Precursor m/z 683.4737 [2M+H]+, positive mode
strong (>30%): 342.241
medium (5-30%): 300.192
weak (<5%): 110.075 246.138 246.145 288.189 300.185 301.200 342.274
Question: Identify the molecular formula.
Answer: C18H27N7
Question: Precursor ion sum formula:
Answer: C36H55N14+
Question: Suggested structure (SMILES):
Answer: CC(C)n1cnnc1C1CCN(c2cc(NCC3CC3)ncn2)CC1
Question: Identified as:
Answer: N-(cyclopropylmethyl)-6-{4-[4-(propan-2-yl)-4H-1,2,4-triazol-3-yl]piperidin-1-yl}pyrimidin-4-amine
Question: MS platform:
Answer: Bruker timsTOF Pro 2
Question: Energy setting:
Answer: 60 eV
Question: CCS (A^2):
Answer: 266.8
